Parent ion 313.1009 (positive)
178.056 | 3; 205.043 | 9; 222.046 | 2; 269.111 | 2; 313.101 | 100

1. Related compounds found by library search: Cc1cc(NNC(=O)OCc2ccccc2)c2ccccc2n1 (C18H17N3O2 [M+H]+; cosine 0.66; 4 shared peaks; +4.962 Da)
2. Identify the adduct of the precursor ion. [M+H]+
3. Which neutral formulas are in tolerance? C9H18ClFN6OS (+0.3 ppm), C8H18FN6O2PS (+0.8 ppm), C17H16N2O2S (+1.2 ppm), C9H17F5N2O2S (+1.7 ppm); 28 CHNOPSFCl formulas within 5 ppm
4. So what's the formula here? C17H16N2O2S
5. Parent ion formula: C17H17N2O2S+
6. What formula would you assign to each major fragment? 205.043 C10H9N2OS+
7. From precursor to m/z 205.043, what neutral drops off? C7H8O
8. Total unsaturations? 11
9. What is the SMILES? Cc1cc(C)c2c(N)c(C(=O)OCc3ccccc3)sc2n1
10. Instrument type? Orbitrap ID-X
11. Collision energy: 20% (normalized)
